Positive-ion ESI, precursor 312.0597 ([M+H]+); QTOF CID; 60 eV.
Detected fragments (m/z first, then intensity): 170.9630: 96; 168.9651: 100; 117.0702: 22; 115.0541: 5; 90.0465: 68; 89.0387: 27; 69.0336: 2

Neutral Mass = 311.0521
Precursor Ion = C14H19BrNO2+
Fragments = 168.9651 C7H6Br+, 117.0702 C9H9+, 115.0541 C9H7+, 90.0465 C7H6+, 89.0387 C7H5+
Formula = C14H18BrNO2
Rdbe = 6
Groups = amide; benzene ring; aryl bromide
Name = N-[1-(2-bromophenyl)propan-2-yl]oxolane-3-carboxamide
Smiles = CC(Cc1ccccc1Br)NC(=O)C1CCOC1
